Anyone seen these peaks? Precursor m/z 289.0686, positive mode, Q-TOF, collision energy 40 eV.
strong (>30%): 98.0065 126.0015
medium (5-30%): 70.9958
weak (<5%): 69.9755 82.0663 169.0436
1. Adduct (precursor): [M+H]+
2. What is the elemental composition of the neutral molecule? C11H16N2O3S2
3. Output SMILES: C1CN(C(=O)c2cc(C)sn2)CC1CS(C)(=O)=O
